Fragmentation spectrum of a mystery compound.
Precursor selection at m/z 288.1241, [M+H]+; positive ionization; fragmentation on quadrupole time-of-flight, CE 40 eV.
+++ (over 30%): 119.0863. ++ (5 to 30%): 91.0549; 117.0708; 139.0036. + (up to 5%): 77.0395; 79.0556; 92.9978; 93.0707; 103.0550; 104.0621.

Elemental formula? C16H17NO4
Functional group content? carboxylic acid; amide; benzene ring; furan
What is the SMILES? Cc1ccc(C)c(CN(C)C(=O)c2cc(C(=O)O)co2)c1
